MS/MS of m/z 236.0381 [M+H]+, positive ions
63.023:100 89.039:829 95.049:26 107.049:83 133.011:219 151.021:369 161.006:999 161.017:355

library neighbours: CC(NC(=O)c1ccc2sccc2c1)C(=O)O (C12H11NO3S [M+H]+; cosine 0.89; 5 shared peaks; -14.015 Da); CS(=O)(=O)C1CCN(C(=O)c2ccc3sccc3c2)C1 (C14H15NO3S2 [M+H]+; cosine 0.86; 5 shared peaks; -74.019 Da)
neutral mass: 235.0303
formula: C11H9NO3S
fragments: 161.006 C9H5OS+, 133.011 C8H5S+
smiles: O=C(O)CNC(=O)c1ccc2sccc2c1
instrument: Orbitrap ID-X, MSn scans merged into one pseudo-MS2
collision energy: stepped or merged NCE 15/20/40/60
